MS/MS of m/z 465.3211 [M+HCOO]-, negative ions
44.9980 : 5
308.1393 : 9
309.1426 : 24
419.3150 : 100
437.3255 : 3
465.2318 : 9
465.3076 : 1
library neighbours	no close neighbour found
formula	C26H44O4
rdbe	5
groups	carboxylic acid, alcohol, steroid-type tetracycle
smiles	CCC1C(O)C2C3CCC(C(C)CCC(=O)O)C3(C)CCC2C2(C)CCC(O)CC12
name	Obeticholic acid
instrument	Orbitrap ID-X
collision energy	20% (normalized)
